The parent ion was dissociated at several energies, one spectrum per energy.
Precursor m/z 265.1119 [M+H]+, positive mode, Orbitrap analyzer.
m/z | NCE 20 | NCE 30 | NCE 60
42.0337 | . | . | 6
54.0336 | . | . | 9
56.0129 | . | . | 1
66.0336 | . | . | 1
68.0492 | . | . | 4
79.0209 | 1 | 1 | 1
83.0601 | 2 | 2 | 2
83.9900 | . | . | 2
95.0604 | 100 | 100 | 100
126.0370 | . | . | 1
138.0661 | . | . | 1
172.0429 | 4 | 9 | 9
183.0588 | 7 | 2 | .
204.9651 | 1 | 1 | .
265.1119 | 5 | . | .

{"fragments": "95.0604 C5H7N2+", "formula": "C12H16N4OS", "smiles": "CC(C)c1nc(C(=O)NCc2cnn(C)c2)cs1"}
